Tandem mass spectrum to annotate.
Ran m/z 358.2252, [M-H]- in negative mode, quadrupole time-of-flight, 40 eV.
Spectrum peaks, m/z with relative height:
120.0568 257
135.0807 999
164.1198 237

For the [M-H]- case the neutral comes to 358.2252 + 1.0073 = 359.2325 Da.
Taking C19H29N5O2 from the 19 candidates at 10 ppm (+1.0 ppm error, RDBE 8).
Main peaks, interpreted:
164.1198 C9H14N3-, loss of C10H14N2O2
135.0807 C9H11O-, loss of C10H17N5O
120.0568 C6H6N3-, loss of C13H22N2O2
Cleaved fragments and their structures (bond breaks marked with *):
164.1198 *Nc1ccc(N(CC)CC)nc1
So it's O=C(Nc1ccc(N(CC)CC)nc1)NC1CCN(C(=O)C2CC2)CC1, which fits C19H29N5O2.
